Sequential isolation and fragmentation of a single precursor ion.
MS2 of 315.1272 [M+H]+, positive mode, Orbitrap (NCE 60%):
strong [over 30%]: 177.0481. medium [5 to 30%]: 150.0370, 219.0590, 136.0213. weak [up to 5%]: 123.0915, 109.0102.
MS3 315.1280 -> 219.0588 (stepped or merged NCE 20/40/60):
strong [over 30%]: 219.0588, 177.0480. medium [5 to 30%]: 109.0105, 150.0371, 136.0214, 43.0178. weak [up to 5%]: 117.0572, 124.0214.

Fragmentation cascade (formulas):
C16H19N4OS+ -(C5H8N2)-> C11H11N2OS+
{"formula": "C16H18N4OS", "smiles": "CC(=O)N(CCn1nc(C)cc1C)c1nc2ccccc2s1"}
